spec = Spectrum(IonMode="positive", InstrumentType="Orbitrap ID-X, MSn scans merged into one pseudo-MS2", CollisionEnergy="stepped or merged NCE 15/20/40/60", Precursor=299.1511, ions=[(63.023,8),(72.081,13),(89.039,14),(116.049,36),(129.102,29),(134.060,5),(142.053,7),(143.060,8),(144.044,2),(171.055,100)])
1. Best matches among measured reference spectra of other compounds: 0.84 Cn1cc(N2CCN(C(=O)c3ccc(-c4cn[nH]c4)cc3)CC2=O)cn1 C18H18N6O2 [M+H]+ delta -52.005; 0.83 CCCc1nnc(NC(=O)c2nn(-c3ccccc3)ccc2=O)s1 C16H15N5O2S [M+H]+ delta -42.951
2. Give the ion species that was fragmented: [M+H]+
3. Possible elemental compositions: C11H21F3N4S (-0.3 ppm), C13H19FN4O3 (-1.0 ppm), C14H23N2O3P (-2.7 ppm), C16H18N4O2 (+2.8 ppm); 14 CHNOPSFCl formulas within 5 ppm
4. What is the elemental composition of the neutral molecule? C16H18N4O2
5. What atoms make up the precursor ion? C16H19N4O2+
6. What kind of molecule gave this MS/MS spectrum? Amino acids, peptides, and analogues
7. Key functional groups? amide, urea, benzene ring, pyridine, pyrrolidine
8. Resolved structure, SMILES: c1nccc2cc(NC(=O)NCC(=O)N3CCCC3)ccc12
